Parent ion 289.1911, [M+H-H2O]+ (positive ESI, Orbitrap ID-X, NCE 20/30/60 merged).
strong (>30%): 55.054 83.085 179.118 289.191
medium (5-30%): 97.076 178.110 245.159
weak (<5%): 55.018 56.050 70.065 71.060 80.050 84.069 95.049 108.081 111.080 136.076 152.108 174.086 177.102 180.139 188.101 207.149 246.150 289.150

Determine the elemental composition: C17H26N2O3
Annotation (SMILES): O=C(C1CCCCC1)N1CCN(CC(O)c2ccco2)CC1
